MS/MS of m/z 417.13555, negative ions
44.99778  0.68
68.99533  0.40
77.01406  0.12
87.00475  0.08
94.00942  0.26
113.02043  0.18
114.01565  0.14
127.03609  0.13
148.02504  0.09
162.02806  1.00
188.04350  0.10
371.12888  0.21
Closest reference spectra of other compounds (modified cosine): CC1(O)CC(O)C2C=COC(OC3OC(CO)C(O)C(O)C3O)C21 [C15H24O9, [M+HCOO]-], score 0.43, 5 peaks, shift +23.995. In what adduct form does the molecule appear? [M+HCOO]-. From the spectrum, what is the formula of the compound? C17H17F5N4. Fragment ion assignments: 371.12888 C17H16F5N4-, 188.04350 C7H5F3N3-, 162.02806 C5H3F3N3-, 127.03609 C7H5F2-, 114.01565 C5H2F2N-, 113.02043 C6H3F2-, 77.01406 C4HN2-, 68.99533 CF3-. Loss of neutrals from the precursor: CH2O2 (formic acid from the adduct) to 371.12888. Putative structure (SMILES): Fc1ccc(CN2CCC(Nc3ccc(C(F)(F)F)nn3)CC2)cc1F. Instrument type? Orbitrap ID-X. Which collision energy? NCE 60.
